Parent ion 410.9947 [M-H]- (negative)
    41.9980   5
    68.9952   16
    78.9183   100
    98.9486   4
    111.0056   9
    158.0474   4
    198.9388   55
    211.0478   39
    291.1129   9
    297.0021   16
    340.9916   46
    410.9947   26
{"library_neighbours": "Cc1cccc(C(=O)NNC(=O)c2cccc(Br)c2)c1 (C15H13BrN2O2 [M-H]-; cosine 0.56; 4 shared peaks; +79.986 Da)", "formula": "C17H12BrF3N2O2", "precursor_ion": "C17H11BrF3N2O2-", "fragments": "297.0021 C15H10BrN2-, 211.0478 C10H6F3N2-, 78.9183 Br-", "diagnostic_ions": "78.9183 = bromide, 41.9980 = cyanate", "smiles": "O=C(c1ccccc1)N1N=C(c2cccc(Br)c2)CC1(O)C(F)(F)F", "name": "1-benzoyl-3-(3-bromophenyl)-5-(trifluoromethyl)-4,5-dihydro-1H-pyrazol-5-ol", "instrument": "Orbitrap ID-X", "collision_energy": "stepped or merged NCE 20/30/60"}
